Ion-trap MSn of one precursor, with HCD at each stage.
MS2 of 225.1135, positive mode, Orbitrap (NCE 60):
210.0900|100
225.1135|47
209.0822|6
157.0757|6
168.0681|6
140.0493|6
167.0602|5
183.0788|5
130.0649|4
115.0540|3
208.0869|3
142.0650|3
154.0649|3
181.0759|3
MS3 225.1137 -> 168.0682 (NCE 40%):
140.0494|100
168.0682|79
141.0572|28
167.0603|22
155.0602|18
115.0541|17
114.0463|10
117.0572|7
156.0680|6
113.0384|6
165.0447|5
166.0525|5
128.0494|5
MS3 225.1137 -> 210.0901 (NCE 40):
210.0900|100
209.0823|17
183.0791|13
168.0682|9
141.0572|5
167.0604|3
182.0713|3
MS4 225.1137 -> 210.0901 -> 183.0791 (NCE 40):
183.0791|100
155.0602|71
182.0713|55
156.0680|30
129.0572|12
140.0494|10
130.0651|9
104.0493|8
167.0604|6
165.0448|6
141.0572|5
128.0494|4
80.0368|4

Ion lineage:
C13H13N4+ -(CH3)-> C12H10N4+ -(CHN)-> C11H9N3+
1. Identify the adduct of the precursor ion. [M+H]+
2. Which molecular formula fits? C13H12N4
3. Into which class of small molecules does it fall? Imidazopyridines
4. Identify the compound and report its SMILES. Cn1c(N)nc2ncc(-c3ccccc3)cc21
5. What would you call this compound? PhIP
